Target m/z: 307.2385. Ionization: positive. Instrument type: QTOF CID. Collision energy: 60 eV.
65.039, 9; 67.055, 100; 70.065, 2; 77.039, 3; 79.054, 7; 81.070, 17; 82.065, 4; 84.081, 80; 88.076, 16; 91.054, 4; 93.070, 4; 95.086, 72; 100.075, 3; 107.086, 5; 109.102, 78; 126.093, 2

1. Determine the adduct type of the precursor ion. [M+H]+
2. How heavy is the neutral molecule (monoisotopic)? 306.2307
3. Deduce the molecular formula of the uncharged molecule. C18H30N2O2
4. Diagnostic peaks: 84.081 = tetrahydropyridinium (piperidine type)
5. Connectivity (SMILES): O=C(CC1CC2CCC1C2)N1CCC(N2CCOCC2)CC1
